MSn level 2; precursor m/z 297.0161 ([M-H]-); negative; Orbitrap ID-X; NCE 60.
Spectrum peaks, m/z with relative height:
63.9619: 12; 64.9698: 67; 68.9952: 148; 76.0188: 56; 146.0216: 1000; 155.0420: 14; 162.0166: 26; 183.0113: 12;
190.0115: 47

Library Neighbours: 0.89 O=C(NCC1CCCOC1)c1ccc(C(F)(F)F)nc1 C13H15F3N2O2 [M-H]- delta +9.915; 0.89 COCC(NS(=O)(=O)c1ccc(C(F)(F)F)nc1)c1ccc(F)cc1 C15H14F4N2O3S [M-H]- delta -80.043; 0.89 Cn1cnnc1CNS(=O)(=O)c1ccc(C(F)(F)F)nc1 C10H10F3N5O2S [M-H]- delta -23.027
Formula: C9H9F3N2O4S
Groups: carboxylic acid; sulfonamide; pyridine; trifluoromethyl
Smiles: CN(CC(=O)O)S(=O)(=O)c1ccc(C(F)(F)F)nc1
